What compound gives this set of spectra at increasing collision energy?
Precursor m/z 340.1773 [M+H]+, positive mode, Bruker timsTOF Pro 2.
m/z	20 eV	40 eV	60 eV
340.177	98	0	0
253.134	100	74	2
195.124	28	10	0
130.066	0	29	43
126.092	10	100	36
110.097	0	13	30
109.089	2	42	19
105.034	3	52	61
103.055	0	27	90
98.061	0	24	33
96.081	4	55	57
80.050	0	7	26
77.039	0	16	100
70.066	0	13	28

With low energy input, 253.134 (C16H17N2O+) is the prominent product ion; with high energy input, 77.039 (C6H5+) is.
- Which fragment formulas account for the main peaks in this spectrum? 253.134 C16H17N2O+; 195.124 C9H15N4O+; 130.066 C9H8N+; 126.092 C7H12NO+; 110.097 C7H12N+; 109.089 C7H11N+; 98.061 C5H8NO+; 96.081 C6H10N+
- What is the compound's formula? C18H21N5O2
- Can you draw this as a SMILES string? OC1(Cn2ccnn2)CCCN(Cc2cc(-c3ccccc3)on2)C1
